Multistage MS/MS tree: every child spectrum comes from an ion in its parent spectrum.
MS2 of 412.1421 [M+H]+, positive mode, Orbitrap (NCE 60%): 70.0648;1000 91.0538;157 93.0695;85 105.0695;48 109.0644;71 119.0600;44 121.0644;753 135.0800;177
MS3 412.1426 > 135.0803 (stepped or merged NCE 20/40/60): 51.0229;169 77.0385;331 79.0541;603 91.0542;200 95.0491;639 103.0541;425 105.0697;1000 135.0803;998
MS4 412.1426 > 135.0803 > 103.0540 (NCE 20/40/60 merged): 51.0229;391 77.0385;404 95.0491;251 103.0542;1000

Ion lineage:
C22H23ClN3O3+ -(C13H12ClN3O2)-> C9H11O+ -(CH4O)-> C8H7+
1. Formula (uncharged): C22H22ClN3O3
2. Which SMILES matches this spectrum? COc1ccccc1CCC(=O)N1CCCC1c1nc(-c2cccc(Cl)c2)no1
3. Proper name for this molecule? 1-{2-[3-(3-CHLOROPHENYL)-1,2,4-OXADIAZOL-5-YL]PYRROLIDIN-1-YL}-3-(2-METHOXYPHENYL)PROPAN-1-ONE
